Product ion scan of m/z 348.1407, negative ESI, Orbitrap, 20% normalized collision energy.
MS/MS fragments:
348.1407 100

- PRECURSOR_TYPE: [M+Cl]-
- Chemical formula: C16H27NO3S
